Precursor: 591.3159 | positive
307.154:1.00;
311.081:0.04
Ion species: [2M+Na]+
Q: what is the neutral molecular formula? C16H20N4O
Which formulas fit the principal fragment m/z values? 307.154 C16H20N4NaO+
Which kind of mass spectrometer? Bruker timsTOF Pro 2
Which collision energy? 20 eV
CCS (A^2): 246.3
